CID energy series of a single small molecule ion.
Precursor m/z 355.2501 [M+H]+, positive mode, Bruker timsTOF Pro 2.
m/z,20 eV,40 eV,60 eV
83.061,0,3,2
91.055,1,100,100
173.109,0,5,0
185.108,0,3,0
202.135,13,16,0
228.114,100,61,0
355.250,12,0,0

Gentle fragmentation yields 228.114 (C13H14N3O+) as the main ion, while stronger fragmentation makes 91.055 (C7H7+) the main ion.
FRAGMENTS	228.114 C13H14N3O+; 202.135 C12H16N3+; 91.055 C7H7+
FORMULA	C21H30N4O
SMILES	CCC1CCC(NC(=O)NCCc2nccn2Cc2ccccc2)CC1
